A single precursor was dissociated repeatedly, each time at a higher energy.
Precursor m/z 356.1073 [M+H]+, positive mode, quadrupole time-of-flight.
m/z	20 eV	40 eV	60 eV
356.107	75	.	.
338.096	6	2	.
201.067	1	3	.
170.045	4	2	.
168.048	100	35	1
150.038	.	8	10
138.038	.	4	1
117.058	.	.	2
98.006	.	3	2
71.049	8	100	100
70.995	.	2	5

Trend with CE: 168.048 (C8H10NOS+) dominant early, 71.049 (C4H7O+) dominant late.
Q: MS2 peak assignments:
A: 168.048 C8H10NOS+; 71.049 C4H7O+
Q: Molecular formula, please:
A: C18H17N3O3S
Q: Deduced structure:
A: n1cccnc1Oc1cccc(OCc2csc(C3CCCO3)n2)c1
